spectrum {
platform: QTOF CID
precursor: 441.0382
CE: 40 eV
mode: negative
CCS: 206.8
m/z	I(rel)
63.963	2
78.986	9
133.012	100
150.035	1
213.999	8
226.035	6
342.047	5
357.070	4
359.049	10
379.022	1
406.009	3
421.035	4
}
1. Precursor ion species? [M-H]-
2. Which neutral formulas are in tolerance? C21H15FN2O4S2 (-0.6 ppm), C16H20Cl2O10 (+4.8 ppm), C27H8ClFN4 (+7.5 ppm), C15H20FO10PS (-10.0 ppm); 380 CHNOPSFCl formulas within 10 ppm
3. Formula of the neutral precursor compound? C21H15FN2O4S2
4. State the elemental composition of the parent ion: C21H14FN2O4S2-
5. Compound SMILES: CS(=O)(=O)c1ccc(F)c(NC(=O)c2sc(-c3ccco3)nc2-c2ccccc2)c1
